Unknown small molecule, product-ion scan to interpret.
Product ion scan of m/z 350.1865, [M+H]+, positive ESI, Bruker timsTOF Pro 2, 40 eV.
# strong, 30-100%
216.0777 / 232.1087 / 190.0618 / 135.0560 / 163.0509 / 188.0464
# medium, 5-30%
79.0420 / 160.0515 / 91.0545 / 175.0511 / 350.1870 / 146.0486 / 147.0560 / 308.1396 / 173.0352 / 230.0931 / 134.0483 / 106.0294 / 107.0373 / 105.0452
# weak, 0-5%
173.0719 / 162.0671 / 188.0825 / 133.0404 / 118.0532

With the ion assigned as [M+H]+, the free molecule has mass 350.1865 - 1.0073 = 349.1792.
With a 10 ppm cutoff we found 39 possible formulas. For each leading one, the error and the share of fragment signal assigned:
C21H23N3O2 +0.6 ppm, 100%
C18H24FN3O3 -2.7 ppm, 98%
C16H24ClN7 +3.0 ppm, 100%
C13H28ClN7S -6.6 ppm, 96%
C18H27N3O2S -9.1 ppm, 98%
Coverage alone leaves C21H23N3O2 and C16H24ClN7 tied. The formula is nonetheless C21H23N3O2 (+0.6 ppm, RDBE 12).
Observed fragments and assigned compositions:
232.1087 C12H14N3O2+, loss of C9H10
216.0777 C11H10N3O2+, loss of C10H14
190.0618 C9H8N3O2+, loss of C12H16
188.0464 C9H6N3O2+, loss of C12H18
175.0511 C9H7N2O2+, loss of C12H17N
160.0515 C8H6N3O+, loss of C13H18O
135.0560 C7H7N2O+, loss of C14H17NO
91.0545 C7H7+, loss of C14H17N3O2; benzyl/tropylium
79.0420 C5H5N+, loss of C16H19N2O2
Name: N-(1-phenylpropyl)-N-(propan-2-yl)-2-(pyridin-3-yl)-1,3-oxazole-4-carboxamide; Formula: C21H23N3O2; SMILES: CCC(c1ccccc1)N(C(=O)c1coc(-c2cccnc2)n1)C(C)C
